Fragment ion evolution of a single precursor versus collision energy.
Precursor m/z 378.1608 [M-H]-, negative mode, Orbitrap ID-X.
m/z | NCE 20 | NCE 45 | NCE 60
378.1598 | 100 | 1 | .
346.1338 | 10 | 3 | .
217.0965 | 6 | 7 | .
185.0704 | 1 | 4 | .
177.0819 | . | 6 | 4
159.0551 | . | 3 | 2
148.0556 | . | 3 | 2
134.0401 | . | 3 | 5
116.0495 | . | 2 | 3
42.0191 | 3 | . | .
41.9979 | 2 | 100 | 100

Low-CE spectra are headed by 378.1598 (C22H21FN3O2-); high-CE spectra are headed by 41.9979 (CNO-).
Fragments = 346.1338 C21H17FN3O-; 41.9979 CNO-
Formula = C22H22FN3O2
Class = Organoheterocyclic compounds > Indoles and derivatives > Indolecarboxylic acids and derivatives
Smiles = COCCn1cc(C(=O)NCCc2c[nH]c3ccc(F)cc23)c2ccccc21
